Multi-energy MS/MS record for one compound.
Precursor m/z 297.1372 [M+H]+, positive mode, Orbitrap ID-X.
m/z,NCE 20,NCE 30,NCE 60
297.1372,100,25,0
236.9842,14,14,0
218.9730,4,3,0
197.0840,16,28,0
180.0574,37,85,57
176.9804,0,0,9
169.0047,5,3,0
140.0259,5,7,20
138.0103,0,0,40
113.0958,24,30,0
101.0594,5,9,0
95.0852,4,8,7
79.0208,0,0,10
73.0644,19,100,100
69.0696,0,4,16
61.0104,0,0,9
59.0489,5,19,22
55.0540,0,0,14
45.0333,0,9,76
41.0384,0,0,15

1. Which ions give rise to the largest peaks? 197.0840 C10H14ClN2+, 180.0574 C10H11ClN+, 140.0259 C7H7ClN+, 138.0103 C7H5ClN+, 73.0644 C4H9O+, 59.0489 C3H7O+, 55.0540 C4H7+, 45.0333 C2H5O+
2. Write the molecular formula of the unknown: C15H21ClN2O2
3. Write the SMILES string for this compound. COCC(C)C(=O)NC1CCN(c2ccc(Cl)cc2)C1
